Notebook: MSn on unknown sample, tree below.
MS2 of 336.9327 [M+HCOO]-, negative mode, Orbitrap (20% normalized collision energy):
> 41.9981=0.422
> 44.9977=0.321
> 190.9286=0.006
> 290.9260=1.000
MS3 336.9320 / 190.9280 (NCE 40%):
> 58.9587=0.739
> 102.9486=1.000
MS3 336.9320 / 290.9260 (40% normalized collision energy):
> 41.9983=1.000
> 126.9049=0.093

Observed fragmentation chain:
C8H6IN2O5-, minus CH2O2 gives C7H4IN2O3-
Molecular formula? C7H5IN2O3. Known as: 4-Iodo-3-nitrobenzamide. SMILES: NC(=O)c1ccc(I)c([N+](=O)[O-])c1.
